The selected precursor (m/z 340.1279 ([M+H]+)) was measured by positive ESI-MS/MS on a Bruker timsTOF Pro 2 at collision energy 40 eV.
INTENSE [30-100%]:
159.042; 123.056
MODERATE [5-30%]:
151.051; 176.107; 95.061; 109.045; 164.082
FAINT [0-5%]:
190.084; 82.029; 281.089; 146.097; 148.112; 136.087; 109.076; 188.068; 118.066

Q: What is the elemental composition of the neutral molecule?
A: C16H16F3N3O2
Q: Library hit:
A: N,5,6-trimethyl-3-oxo-N-{[4-(trifluoromethyl)phenyl]methyl}-3,4-dihydropyrazine-2-carboxamide
Q: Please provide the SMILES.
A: Cc1nc(C(=O)N(C)Cc2ccc(C(F)(F)F)cc2)c(=O)[nH]c1C
